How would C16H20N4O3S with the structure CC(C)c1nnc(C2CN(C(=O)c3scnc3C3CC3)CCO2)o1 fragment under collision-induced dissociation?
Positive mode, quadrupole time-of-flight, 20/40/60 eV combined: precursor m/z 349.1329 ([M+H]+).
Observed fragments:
INTENSE [30-100%]: 349.1334 [C16H21N4O3S+],152.0170 [C7H6NOS+],124.0221 [C6H6NS+],97.0110. MODERATE [5-30%]: 196.1087 [C9H14N3O2+],154.0136,80.0496. FAINT [0-5%]: 195.0597 [C9H11N2OS+],126.0180,99.0070.
CCS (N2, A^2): 181.9
